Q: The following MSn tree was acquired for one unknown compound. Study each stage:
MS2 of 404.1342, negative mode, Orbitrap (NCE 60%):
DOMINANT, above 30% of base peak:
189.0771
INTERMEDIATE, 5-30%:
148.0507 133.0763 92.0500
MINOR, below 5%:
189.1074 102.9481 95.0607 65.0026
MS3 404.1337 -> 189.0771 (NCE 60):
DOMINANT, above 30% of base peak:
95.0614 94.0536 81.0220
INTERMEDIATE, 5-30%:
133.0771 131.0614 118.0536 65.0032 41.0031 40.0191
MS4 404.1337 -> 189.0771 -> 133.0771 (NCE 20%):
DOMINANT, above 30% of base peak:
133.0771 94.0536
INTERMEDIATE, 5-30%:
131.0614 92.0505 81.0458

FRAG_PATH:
C19H17F3N5O2- -(C10H7N4O2)-> C9H10F3N-
1. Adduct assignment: [M-H]-
2. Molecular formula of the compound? C19H18F3N5O2
3. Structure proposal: Cc1cc(C)n(-c2ccc(=O)n(CCNC(=O)c3cccc(C(F)(F)F)c3)n2)n1
